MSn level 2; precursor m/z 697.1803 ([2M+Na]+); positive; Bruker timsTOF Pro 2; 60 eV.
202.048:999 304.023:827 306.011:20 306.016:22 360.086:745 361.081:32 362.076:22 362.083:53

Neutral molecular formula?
C14H18F3NO3S
Any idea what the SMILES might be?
CC(C)(C)N(CCS(C)(=O)=O)C(=O)c1cc(F)c(F)cc1F
